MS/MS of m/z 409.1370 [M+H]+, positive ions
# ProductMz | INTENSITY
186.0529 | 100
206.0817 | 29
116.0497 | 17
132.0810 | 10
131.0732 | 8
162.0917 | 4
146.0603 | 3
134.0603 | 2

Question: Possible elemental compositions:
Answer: C20H19F3N2O4 (+0.1 ppm), C24H22FO3P (+1.6 ppm), C15H20ClF3N6O2 (+2.2 ppm), C21H15F3N6 (-3.2 ppm); 101 CHNOPSFCl formulas within 5 ppm
Question: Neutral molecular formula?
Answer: C20H19F3N2O4
Question: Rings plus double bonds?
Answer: 11
Question: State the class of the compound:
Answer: Trifluoromethylbenzenes
Question: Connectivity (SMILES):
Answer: CON=C(C(=O)OC)c1ccccc1CON=C(C)c1cccc(C(F)(F)F)c1
Question: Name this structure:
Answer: Trifloxystrobin
Question: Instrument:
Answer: Orbitrap ID-X
Question: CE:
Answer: 20% (normalized)
